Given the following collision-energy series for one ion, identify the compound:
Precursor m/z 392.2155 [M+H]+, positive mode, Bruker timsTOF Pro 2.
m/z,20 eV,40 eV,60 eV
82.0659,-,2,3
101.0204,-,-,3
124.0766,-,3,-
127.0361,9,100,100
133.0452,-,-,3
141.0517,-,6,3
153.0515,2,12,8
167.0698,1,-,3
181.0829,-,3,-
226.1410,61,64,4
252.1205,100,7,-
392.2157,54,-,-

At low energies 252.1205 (C14H16F2NO+) dominates the spectrum; 127.0361 (C7H5F2+) does so at high energies.
Propose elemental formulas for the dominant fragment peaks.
252.1205 C14H16F2NO+; 226.1410 C13H18F2N+; 153.0515 C9H7F2+; 127.0361 C7H5F2+
Formula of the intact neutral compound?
C21H27F2N3O2
Connectivity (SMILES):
Cc1noc(C)c1CCNC(=O)N1CCC(CCc2ccc(F)cc2F)CC1
